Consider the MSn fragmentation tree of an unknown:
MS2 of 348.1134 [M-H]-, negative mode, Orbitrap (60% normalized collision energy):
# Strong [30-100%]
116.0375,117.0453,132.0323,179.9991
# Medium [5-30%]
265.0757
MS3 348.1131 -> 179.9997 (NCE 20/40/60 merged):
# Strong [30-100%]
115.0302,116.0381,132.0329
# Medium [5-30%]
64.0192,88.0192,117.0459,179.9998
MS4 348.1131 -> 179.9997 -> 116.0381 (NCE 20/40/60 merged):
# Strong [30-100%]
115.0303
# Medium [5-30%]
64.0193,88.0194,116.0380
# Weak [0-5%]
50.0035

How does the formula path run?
C15H18N5O3S- -(C8H14N3O)-> C7H4N2O2S- -(O2S)-> C7H4N2-
Which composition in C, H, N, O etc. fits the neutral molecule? C15H19N5O3S
Proposed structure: C=CCNC(=O)N1CCN(S(=O)(=O)c2c[nH]c3ncccc23)CC1
